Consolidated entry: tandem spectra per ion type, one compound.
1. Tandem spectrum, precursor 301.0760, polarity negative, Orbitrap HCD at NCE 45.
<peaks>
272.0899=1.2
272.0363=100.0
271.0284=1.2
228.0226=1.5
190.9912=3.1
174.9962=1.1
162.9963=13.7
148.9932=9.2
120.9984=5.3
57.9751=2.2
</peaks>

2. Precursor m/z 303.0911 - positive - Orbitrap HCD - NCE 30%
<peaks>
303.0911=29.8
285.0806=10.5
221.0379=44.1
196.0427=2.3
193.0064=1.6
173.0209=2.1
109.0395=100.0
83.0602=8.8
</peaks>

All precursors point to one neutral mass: 302.0833 from 301.0760 as [M-H]-; 302.0838 from 303.0911 as [M+H]+.
Suggest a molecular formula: C14H14N4O2S
Fragmentation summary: from the [M+H]+ precursor, 285.0806 C14H13N4OS+, 221.0379 C10H9N2O2S+, 109.0395 C5H5N2O+, 83.0602 C4H7N2+
Q: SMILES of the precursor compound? CCOc1ccc2nc(NC(=O)c3ccnn3C)sc2c1
